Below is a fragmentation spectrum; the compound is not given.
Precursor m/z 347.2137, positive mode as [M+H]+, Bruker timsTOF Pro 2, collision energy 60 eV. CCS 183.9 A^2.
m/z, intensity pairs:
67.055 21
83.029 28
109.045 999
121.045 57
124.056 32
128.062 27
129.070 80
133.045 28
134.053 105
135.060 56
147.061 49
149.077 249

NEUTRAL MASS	346.2057
FRAGMENTS	149.077 C10H10F+; 134.053 C9H7F+; 129.070 C10H9+; 121.045 C8H6F+; 109.045 C7H6F+
FORMULA	C20H27FN2O2
GROUPS	amide, alcohol, tertiary amine, benzene ring, pyrrolidine, aryl fluoride
SMILES	O=C(NC1CCCC1N1CCC(O)C1)C1(Cc2ccc(F)cc2)CC1
NAME	1-[(4-fluorophenyl)methyl]-N-[(1R,2S)-2-(3-hydroxypyrrolidin-1-yl)cyclopentyl]cyclopropane-1-carboxamide
